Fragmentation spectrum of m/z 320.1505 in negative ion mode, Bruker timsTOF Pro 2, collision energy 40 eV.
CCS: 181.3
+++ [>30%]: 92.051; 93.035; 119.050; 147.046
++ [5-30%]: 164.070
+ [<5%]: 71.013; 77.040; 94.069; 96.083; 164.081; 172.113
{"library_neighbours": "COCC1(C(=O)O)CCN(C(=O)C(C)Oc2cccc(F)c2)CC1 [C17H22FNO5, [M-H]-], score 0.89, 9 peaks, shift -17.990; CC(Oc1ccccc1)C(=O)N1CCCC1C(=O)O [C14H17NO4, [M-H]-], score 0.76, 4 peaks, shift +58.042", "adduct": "[M-H]-", "candidate_formulas": "C13H19F4N5 (+0.4 ppm), C17H23NO5 (+0.5 ppm), C10H20F5N5O (-3.2 ppm), C11H24N5O4P (+3.7 ppm), C11H21F2N7S (+9.5 ppm); 26 CHNOPSFCl formulas within 10 ppm", "formula": "C17H23NO5", "fragments": "147.046 C9H7O2-; 119.050 C8H7O-; 93.035 C6H5O-", "smiles": "c1ccccc1OC(C)C(=O)N1CCC(COC)(C(=O)O)CC1"}
